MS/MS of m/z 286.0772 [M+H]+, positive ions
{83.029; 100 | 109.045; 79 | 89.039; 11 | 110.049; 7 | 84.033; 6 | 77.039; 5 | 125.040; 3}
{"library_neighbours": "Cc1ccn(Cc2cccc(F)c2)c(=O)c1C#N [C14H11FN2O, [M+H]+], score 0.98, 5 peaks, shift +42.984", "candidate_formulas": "C10H12FN5O2S (+1.2 ppm), C14H17Cl2NO (+4.2 ppm), C13H17ClNO2P (+4.8 ppm), C15H9F2N3O (-5.1 ppm); 36 CHNOPSFCl formulas within 10 ppm", "formula": "C10H12FN5O2S", "groups": "sulfonamide, benzene ring, aryl fluoride", "smiles": "Cc1cccc(F)c1S(=O)(=O)NCc1nnn(C)n1", "instrument": "Bruker timsTOF Pro 2", "collision_energy": "60 eV", "ccs": "156.9"}
